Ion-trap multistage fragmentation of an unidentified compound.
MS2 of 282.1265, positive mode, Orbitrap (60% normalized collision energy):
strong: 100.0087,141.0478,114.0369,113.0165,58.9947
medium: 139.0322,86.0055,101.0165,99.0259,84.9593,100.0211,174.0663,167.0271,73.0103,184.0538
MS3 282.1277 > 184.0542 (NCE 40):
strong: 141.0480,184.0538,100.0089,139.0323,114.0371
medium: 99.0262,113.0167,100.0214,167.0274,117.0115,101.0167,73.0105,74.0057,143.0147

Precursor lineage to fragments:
C13H20N3O2S+ -(C6H10O)-> C7H10N3OS+
Adduct: [M+H]+
Formula: C13H19N3O2S
Smiles: CC(NC(=O)c1cnc(NC2CC2)s1)C1CCOC1
